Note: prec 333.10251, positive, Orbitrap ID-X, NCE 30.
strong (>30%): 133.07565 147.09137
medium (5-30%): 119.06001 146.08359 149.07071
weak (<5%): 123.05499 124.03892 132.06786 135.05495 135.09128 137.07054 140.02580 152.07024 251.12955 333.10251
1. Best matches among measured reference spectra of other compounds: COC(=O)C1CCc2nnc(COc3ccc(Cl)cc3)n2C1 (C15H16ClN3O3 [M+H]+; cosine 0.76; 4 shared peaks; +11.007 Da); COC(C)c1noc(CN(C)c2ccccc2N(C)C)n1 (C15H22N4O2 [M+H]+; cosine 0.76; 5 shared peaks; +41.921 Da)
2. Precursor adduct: [M+H]+
3. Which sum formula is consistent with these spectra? C15H16N4O3S
4. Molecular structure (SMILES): c1ccc(C(=O)NCCN2c3ccccc3N(C)S2(=O)=O)nc1
